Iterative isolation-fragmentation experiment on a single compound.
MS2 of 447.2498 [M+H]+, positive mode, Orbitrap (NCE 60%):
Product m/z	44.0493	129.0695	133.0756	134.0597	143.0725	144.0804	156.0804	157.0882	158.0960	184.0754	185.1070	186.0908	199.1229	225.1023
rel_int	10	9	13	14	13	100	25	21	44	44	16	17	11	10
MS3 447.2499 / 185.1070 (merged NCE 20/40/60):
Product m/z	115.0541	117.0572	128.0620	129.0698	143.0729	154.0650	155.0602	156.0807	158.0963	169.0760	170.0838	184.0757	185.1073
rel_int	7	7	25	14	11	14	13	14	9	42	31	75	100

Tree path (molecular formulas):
C25H31N6O2+, minus C13H18N4O2 gives C12H13N2+
What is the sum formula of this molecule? C25H30N6O2
Molecular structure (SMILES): Cc1cc(C(=O)NC(C)C)ccc1NC(=O)c1nnn(-c2cccc3c2CCN(C)C3)c1C
